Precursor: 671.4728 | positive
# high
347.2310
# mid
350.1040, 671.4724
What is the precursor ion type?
[2M+Na]+
Give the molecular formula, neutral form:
C18H32N2O3
What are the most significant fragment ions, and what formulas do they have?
347.2310 C18H32N2NaO3+
Which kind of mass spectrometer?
Bruker timsTOF Pro 2
Energy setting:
20 eV
Collision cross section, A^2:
268.7
